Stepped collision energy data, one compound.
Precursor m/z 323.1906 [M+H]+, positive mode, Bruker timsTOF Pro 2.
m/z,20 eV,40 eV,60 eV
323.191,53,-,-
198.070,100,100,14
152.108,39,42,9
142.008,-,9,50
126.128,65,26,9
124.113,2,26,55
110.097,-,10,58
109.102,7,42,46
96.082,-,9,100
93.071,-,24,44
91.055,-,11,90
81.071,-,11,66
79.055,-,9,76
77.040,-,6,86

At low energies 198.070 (C8H12N3OS+) dominates the spectrum; 96.082 (C6H10N+) does so at high energies.
Formula: C16H26N4OS
Smiles: CC(C)(C)c1nnc(CNC(=O)N2CCCC2C2CCC2)s1
